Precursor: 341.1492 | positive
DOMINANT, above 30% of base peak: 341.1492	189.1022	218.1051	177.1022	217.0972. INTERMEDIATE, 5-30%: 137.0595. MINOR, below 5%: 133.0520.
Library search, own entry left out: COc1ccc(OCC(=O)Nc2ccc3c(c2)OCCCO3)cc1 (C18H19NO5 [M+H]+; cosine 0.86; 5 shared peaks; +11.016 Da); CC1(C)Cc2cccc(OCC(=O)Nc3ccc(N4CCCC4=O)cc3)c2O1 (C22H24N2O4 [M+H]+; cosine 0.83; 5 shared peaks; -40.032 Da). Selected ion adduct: [M+H]+. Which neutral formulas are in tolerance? C11H24N4O6S (+0.8 ppm), C19H20N2O4 (-1.1 ppm), C14H29ClN2OS2 (+2.8 ppm); 30 CHNOPSFCl formulas within 5 ppm. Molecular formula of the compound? C19H20N2O4. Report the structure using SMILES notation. COc1ccc(OCC(=O)Nc2ccc(N3CCCC3=O)cc2)cc1. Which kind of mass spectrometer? Orbitrap ID-X. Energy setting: NCE 20%.
